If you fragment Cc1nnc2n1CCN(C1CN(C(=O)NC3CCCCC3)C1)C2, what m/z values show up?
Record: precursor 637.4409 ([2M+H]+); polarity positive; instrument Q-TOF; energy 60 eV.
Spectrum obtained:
137.083:9 C6H9N4+
139.098:8 C6H11N4+
151.097:4 C7H11N4+
165.113:15 C8H13N4+
177.115:3 C9H13N4+
194.141:62 C9H16N5+
220.119:12 C10H14N5O+
237.146:48 C10H17N6O+
319.224:100 C16H27N6O+
CCS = 249.3
